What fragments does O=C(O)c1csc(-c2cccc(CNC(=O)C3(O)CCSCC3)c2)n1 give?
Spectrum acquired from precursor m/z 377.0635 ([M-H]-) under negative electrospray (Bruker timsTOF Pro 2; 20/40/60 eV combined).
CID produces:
intense (>30%): 333.074 [C16H17N2O2S2-]; 275.087 [C14H15N2O2S-]. moderate (5-30%): 377.064 [C17H17N2O4S2-]; 293.055; 115.022 [C5H7OS-]; 102.035 [C7H4N-]. faint (<5%): 189.049 [C10H9N2S-]; 174.033; 163.033; 120.003.
CCS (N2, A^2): 184.6
